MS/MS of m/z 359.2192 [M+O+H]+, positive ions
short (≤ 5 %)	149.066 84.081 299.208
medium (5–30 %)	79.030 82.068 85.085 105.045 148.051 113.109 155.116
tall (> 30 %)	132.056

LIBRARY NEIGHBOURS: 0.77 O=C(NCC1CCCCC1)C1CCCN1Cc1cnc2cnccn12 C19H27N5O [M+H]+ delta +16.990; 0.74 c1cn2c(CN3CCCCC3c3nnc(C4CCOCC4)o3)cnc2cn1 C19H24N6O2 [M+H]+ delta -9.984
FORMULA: C18H26N6O
SMILES: O=C(CN1CCCN(Cc2cnc3cnccn23)CC1)N1CCCC1
INSTRUMENT: Bruker timsTOF Pro 2
COLLISION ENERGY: 60 eV
CCS: 189.0
